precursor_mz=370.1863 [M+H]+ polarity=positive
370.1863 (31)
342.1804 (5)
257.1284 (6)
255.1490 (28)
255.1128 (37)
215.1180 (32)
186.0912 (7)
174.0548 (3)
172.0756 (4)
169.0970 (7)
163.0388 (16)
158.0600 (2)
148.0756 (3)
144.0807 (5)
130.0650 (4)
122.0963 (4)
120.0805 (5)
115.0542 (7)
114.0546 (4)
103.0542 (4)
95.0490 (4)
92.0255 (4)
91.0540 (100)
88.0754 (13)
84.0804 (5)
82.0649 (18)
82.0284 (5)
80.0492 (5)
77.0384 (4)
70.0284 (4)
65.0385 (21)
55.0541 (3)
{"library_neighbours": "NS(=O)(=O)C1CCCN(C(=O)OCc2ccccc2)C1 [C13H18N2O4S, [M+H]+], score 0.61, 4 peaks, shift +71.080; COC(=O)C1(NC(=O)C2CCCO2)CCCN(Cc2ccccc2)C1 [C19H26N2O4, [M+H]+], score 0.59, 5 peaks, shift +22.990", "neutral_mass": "369.1801", "formula": "C19H23N5O3", "diagnostic_ions": "91.0540 = benzyl/tropylium", "smiles": "O=C1CC(Cn2cc(C(=O)N3CCOCC3)nn2)CN1Cc1ccccc1", "instrument": "Orbitrap ID-X, MSn scans merged into one pseudo-MS2", "collision_energy": "stepped or merged NCE 20/30/40/60"}
